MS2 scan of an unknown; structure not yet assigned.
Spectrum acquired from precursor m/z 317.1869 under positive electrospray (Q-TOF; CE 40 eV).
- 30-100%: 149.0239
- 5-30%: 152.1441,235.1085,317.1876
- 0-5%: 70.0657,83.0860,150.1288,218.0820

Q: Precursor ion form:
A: [M+H]+
Q: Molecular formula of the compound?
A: C18H24N2O3
Q: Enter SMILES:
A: O=C(NC1CCN(CC2CCCC2)C1)c1cccc2c1OCO2
